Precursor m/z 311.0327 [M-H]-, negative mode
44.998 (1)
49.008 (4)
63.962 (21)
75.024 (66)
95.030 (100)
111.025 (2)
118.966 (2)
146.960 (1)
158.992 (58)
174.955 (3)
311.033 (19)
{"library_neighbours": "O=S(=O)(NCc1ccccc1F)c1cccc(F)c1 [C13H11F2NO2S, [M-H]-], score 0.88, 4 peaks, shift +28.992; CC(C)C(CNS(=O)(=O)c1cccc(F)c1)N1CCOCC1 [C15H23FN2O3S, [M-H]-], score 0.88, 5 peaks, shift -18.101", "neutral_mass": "312.0402", "candidate_formulas": "C13H13O7P (+0.3 ppm), C14H13ClO6 (-0.3 ppm), C13H13FN2O2S2 (-0.9 ppm), C12H13Cl2F3N2 (-2.6 ppm); 46 CHNOPSFCl formulas within 5 ppm", "formula": "C13H13FN2O2S2", "smiles": "O=S(=O)(Nc1nc2c(s1)CCCC2)c1ccc(F)cc1", "name": "4-fluoro-N-(4,5,6,7-tetrahydro-1,3-benzothiazol-2-yl)benzenesulfonamide", "instrument": "Orbitrap ID-X, MSn scans merged into one pseudo-MS2", "collision_energy": "NCE 20/40/45/60 merged"}
